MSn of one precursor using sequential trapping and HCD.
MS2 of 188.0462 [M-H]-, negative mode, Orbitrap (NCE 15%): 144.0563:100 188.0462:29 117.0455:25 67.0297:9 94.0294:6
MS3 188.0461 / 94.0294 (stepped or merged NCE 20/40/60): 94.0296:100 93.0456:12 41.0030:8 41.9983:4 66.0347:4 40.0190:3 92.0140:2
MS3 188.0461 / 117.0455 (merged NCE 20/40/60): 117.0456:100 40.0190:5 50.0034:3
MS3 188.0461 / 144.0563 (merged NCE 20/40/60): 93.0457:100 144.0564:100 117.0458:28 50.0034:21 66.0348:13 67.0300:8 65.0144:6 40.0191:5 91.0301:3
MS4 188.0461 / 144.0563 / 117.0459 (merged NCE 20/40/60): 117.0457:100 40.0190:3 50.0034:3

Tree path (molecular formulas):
C9H6N3O2-, minus C4H2N2O gives C5H4NO-
C9H6N3O2-, minus CO2 gives C8H6N3-, minus CHN gives C7H5N2-
1. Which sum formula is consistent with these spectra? C9H7N3O2
2. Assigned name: 6-(1H-pyrazol-1-yl)nicotinic acid
3. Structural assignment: O=C(O)c1ccc(-n2cccn2)nc1
